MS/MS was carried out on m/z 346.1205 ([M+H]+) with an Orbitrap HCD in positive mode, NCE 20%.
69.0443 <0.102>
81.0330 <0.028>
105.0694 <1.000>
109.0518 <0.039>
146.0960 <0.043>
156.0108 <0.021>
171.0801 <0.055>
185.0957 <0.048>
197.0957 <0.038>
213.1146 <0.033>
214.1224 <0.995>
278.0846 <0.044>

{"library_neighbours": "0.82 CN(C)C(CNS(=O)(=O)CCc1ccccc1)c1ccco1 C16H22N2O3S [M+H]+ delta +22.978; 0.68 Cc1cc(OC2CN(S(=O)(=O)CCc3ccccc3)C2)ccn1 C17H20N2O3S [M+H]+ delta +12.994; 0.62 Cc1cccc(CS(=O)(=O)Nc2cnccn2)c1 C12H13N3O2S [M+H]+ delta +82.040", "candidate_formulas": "C12H19F4N3O2S (-0.5 ppm), C11H20N7O2PS (-1.3 ppm), C17H19N3O3S (-4.3 ppm); 36 CHNOPSFCl formulas within 5 ppm", "formula": "C17H19N3O3S", "smiles": "Cc1cccc(CS(=O)(=O)NCC(c2ccco2)n2cccn2)c1"}
